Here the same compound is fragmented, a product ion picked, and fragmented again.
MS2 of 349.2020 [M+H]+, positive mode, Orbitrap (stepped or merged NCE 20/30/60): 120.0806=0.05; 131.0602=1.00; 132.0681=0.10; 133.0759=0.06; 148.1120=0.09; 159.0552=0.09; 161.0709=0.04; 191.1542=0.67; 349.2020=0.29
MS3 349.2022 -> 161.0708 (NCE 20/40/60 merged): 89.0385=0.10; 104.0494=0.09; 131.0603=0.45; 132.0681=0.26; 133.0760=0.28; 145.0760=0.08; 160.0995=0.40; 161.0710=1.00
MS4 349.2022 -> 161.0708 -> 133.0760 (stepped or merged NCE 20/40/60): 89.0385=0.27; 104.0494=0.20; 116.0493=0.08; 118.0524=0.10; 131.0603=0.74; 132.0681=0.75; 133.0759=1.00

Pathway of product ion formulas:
C21H25N4O+ -(C12H16N2)-> C9H9N2O+ -(CO)-> C8H9N2+
Q: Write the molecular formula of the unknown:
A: C21H24N4O
Q: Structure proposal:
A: CCC1CN(c2ccccc2)CCN1C(=O)Cc1c[nH]c2ncccc12
